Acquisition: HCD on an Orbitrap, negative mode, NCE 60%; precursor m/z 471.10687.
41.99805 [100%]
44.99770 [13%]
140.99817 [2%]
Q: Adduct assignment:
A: [M+HCOO]-
Q: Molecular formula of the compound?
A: C21H19ClN4O4
